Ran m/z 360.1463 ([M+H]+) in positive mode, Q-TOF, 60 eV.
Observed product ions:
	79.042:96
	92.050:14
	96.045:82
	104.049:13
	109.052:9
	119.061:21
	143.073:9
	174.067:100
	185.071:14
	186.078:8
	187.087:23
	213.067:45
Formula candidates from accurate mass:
C11H26ClN5O4S (-1.1 ppm), C20H17N5O2 (+2.2 ppm), C14H24F3NO4S (+3.4 ppm), C17H23F2NO3S (+6.6 ppm); 68 CHNOPSFCl formulas within 10 ppm
Formula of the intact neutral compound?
C20H17N5O2
Determine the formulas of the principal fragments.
174.067 C9H8N3O+, 96.045 C5H6NO+, 79.042 C5H5N+
Which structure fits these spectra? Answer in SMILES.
Cn1ncc(C(=O)Nc2ccc(Oc3ccncc3)cc2)c1-n1cccc1
